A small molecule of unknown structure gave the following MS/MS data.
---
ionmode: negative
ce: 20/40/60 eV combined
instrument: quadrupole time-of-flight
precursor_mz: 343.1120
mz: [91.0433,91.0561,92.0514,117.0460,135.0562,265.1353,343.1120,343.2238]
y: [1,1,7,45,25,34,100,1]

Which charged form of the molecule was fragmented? [M-H]-. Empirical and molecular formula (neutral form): C18H20N2O3S. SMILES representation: CS(=O)(=O)Nc1ccccc1C(=O)NC1CCCc2ccccc21.
